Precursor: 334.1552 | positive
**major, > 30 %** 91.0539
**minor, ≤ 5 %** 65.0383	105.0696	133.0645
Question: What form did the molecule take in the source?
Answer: [M+H]+
Question: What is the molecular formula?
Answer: C20H19N3O2
Question: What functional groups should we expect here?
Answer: amide; benzene ring; pyrazole
Question: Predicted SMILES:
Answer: c1nn(Cc2ccccc2)cc1NC(=O)C1CCOc2ccccc21
Question: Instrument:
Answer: Orbitrap ID-X
Question: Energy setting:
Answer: NCE 60
